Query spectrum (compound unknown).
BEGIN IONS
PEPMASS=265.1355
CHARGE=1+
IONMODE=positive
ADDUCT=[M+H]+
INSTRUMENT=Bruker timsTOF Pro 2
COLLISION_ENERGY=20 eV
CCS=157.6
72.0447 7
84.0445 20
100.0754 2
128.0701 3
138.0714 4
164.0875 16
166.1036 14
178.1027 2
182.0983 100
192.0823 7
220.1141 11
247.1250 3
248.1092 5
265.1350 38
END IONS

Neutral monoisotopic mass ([M+H]+): 265.1355 - 1.0073 = 264.1282 Da
14 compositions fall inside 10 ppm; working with C14H17FN2O2 (+3.1 ppm; RDBE 7).
My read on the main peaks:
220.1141 C13H15FNO+, loss of formamide (or NH3 + CO) (CH3NO)
182.0983 C10H13FNO+, loss of C4H5NO
166.1036 C10H13FN+, loss of C4H5NO2
164.0875 C10H11FN+, loss of C4H7NO2
84.0445 C4H6NO+, loss of C10H12FNO
Substructure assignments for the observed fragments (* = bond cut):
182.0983 *N1CCOC(c2ccccc2F)C1
84.0445 *C(=O)C1(N)CC1
Our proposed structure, c1ccc(C2CN(C(=O)C3(N)CC3)CCO2)c(F)c1, matches the formula C14H17FN2O2.
